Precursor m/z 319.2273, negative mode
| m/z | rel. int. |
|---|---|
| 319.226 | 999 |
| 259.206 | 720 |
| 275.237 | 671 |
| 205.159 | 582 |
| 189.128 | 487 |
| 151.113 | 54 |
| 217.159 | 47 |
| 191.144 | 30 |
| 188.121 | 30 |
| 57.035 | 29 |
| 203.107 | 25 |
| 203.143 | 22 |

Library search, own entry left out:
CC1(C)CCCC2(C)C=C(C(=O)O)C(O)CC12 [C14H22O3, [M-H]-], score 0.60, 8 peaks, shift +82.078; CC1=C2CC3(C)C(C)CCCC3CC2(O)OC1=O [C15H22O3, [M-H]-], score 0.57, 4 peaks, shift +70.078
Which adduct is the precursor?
[M-H]-
Neutral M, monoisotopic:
320.2351
Which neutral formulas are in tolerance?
C18H34F2S (-1.1 ppm), C20H32O3 (-1.8 ppm), C13H29FN6O2 (+3.0 ppm); 6 CHNOPSFCl formulas within 5 ppm
Which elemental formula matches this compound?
C20H32O3
Which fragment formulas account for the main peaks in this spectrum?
275.237 C19H31O-; 259.206 C18H27O-; 205.159 C14H21O-
Sum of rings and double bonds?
5
In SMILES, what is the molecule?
CC1=CC(=O)C2C(C)(C)CCCC2(C)C1CCC(C)CC(=O)O
Name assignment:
6-Oxocativic acid
Instrument:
Orbitrap ID-X
Which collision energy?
NCE 45
